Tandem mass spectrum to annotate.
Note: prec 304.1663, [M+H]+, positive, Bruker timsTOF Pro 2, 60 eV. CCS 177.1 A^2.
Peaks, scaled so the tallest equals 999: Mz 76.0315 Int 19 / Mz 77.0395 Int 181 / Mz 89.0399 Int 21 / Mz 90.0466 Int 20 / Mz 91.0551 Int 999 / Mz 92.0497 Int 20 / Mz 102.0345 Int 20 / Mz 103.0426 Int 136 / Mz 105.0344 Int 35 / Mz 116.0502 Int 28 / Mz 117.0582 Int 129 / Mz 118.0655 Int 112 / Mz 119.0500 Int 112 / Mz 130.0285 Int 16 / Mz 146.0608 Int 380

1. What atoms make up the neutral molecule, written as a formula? C16H21N3O3
2. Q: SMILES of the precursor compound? COCC1(C(N)=O)CCCN1Cc1ccc(OC)c(C#N)c1
